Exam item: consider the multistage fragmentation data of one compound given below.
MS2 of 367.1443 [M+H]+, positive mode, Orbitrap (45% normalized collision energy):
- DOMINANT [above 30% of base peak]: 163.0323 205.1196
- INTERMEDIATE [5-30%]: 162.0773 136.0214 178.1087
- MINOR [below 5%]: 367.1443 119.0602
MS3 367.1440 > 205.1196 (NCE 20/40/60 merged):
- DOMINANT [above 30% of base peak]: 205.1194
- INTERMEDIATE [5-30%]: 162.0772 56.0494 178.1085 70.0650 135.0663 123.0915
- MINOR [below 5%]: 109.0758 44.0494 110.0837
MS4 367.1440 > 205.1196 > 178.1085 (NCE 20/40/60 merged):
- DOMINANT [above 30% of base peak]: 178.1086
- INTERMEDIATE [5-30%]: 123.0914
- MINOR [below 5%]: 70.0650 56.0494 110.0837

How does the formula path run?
C17H19N8S+ -(C8H6N2S)-> C9H13N6+ -(CHN)-> C8H12N5+
1. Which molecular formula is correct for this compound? C17H18N8S
2. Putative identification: 1-{[3-(THIOPHEN-2-YL)-1H-PYRAZOL-4-YL]METHYL}-4-{[1,2,4]TRIAZOLO[4,3-B]PYRIDAZIN-7-YL}PIPERAZINE
3. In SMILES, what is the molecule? c1csc(-c2[nH]ncc2CN2CCN(c3cnn4cnnc4c3)CC2)c1
